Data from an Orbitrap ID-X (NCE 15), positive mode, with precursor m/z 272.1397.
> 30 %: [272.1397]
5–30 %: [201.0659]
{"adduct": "[M+H]+", "neutral_mass": "271.1321", "candidate_formulas": "C7H19ClFN7O (+0.2 ppm), C8H17N9S (-1.3 ppm), C15H17N3O2 (+1.3 ppm), C10H18ClN7 (+4.4 ppm); 10 CHNOPSFCl formulas within 5 ppm", "formula": "C15H17N3O2", "smiles": "Cc1nnc(Cc2ccc(C(=O)N3CCCC3)cc2)o1"}
